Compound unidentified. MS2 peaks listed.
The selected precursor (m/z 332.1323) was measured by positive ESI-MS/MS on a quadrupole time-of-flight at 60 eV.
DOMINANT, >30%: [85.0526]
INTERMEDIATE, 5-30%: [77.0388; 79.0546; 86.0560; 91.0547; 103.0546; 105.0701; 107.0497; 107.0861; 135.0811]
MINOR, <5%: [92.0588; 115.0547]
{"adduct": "[M+H]+", "neutral_mass": "331.1242", "precursor_ion": "C18H22NO3S+", "fragments": "135.0811 C9H11O+; 105.0701 C8H9+; 91.0547 C7H7+; 85.0526 C4H7NO+; 79.0546 C6H7+", "diagnostic_ions": "107.0497 = hydroxybenzyl; 91.0547 = benzyl/tropylium; 77.0388 = phenyl", "formula": "C18H21NO3S", "rdbe": "9", "groups": "amide, benzene ring", "name": "N-[2-(benzenesulfinyl)ethyl]-2-(4-ethylphenoxy)acetamide", "smiles": "c1(S(=O)CCNC(=O)COc2ccc(CC)cc2)ccccc1"}
